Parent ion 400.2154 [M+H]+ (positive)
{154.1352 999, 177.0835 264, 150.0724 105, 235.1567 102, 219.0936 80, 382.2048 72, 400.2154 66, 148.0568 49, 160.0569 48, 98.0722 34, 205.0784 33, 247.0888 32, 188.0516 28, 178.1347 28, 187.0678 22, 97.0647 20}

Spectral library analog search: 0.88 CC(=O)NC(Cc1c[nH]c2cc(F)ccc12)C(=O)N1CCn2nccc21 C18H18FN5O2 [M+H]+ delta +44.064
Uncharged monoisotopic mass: 399.2071
Candidate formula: C21H26FN5O2
Structure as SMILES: CC(=O)NC(Cc1c[nH]c2cc(F)ccc12)C(=O)Nc1cc(CC(C)(C)C)[nH]n1
Best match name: N-[3-(2,2-dimethylpropyl)-1H-pyrazol-5-yl]-2-acetamido-3-(6-fluoro-1H-indol-3-yl)propanamide
Which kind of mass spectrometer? Bruker timsTOF Pro 2
Energy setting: stepped 20/40/60 eV
Collision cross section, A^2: 203.7
